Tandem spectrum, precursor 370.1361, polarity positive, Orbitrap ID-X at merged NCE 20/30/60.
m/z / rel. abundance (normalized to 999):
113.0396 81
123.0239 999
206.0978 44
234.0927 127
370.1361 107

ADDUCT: [M+H]+
FORMULA: C20H17F2N3O2
SMILES: O=C(c1ccc(F)cc1)N1CCCC(c2nc(-c3ccc(F)cc3)no2)C1
NAME: (R)-ADX-47273
